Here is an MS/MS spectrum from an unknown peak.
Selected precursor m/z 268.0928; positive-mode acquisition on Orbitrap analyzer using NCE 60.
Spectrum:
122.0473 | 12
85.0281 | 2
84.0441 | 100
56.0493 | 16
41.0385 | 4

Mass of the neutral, [M+H]+ basis: 268.0928 - 1.0073 = 267.0855 Da
5 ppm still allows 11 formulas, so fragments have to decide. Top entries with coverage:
C11H13N3O5 0.0 ppm, 100%
C9H15F2N3O2S +0.8 ppm, 100%
C10H19FNO2PS -1.1 ppm, 91%
C8H14FN3O6 -4.3 ppm, 91%
C12H9N7O -5.0 ppm, 98%
Coverage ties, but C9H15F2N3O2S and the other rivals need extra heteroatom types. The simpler C11H13N3O5 is right (0.0 ppm; RDBE 7).
Main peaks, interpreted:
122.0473 C6H6N2O+, loss of C5H8NO4
84.0441 C4H6NO+, loss of C7H8N2O4
56.0493 C3H6N+, loss of C8H8N2O5
41.0385 C3H5+, loss of C8H9N3O5
Any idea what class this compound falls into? Carboxylic acids and derivatives / Amino acids, peptides, and analogues
It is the C11H13N3O5 compound drawn as NC(CCC(=O)Nc1ccc([N+](=O)[O-])cc1)C(=O)O.
